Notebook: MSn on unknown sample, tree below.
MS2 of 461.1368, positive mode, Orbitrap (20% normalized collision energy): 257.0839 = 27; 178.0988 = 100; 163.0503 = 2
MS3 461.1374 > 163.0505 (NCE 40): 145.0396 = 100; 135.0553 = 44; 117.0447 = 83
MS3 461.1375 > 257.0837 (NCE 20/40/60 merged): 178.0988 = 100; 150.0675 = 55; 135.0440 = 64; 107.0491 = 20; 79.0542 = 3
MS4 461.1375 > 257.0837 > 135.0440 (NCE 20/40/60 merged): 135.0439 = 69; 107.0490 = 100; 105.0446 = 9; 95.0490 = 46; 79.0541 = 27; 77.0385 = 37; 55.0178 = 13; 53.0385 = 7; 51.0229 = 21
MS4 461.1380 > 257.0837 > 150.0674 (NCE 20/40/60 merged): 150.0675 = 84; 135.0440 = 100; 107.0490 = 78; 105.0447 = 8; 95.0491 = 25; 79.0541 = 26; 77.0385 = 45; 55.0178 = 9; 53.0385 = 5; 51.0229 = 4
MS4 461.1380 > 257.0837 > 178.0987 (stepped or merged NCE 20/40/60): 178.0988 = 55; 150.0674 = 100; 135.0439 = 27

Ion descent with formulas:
C22H25N2O7S+ -(C14H18O5S)-> C8H7N2O2+
C22H25N2O7S+ -(C10H8N2O3)-> C12H17O4S+ -(C4H10O2S)-> C8H7O2+
C22H25N2O7S+ -(C10H8N2O3)-> C12H17O4S+ -(C3H7O2S)-> C9H10O2+
C22H25N2O7S+ -(C10H8N2O3)-> C12H17O4S+ -(CH3O2S)-> C11H14O2+
Identify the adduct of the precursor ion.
[M+H]+
Candidate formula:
C22H24N2O7S
Chemical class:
Organoheterocyclic compounds > Isoindoles and derivatives > Isoindolines
SMILES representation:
CCOc1cc(C(CS(C)(=O)=O)N2C(=O)c3cccc(NC(C)=O)c3C2=O)ccc1OC
Assigned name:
Apremilast
